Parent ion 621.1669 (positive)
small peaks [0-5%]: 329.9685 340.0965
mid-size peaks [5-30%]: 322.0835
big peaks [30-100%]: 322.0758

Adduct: [2M+Na]+
Formula: C13H12F3N3O2
Instrument: Bruker timsTOF Pro 2
Collision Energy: 20 eV
Ccs: 223.3
